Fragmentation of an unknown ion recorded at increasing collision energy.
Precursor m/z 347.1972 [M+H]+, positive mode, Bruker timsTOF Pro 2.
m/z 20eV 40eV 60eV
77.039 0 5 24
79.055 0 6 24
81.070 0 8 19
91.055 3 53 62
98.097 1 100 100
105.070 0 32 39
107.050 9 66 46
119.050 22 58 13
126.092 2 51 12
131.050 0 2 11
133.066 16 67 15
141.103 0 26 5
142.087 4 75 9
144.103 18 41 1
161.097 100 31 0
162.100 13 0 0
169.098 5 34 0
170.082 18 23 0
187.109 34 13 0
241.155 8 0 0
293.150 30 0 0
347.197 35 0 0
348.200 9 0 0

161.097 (C11H13O+) is most intense at low collision energy but is overtaken by 98.097 (C6H12N+) at high collision energy.
fragments	293.150 C15H21N2O4+; 187.109 C8H15N2O3+; 170.082 C8H12NO3+; 169.098 C8H13N2O2+; 161.097 C11H13O+; 144.103 C7H14NO2+; 142.087 C7H12NO2+; 141.103 C7H13N2O+
formula	C19H26N2O4
smiles	CC1CC(C(=O)O)CN(C(=O)NCc2ccccc2OCC2CC2)C1
